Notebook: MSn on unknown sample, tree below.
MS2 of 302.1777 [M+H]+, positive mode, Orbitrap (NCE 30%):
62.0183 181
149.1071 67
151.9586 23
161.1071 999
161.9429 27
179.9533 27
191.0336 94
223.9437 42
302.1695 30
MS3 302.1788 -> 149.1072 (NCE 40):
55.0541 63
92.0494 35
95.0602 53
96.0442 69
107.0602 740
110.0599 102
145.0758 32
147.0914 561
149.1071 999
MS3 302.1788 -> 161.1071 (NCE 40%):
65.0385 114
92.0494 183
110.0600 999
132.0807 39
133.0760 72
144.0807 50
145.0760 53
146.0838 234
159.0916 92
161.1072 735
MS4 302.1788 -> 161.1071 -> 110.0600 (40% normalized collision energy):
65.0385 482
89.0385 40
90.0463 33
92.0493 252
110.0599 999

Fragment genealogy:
C16H21FN5+ -(C7H8FN3)-> C9H13N2+
C16H21FN5+ -(C6H8FN3)-> C10H13N2+
Question: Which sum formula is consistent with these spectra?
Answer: C16H20FN5
Question: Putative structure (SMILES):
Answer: CCc1ncnc(NCc2cccnc2N2CCCC2)c1F
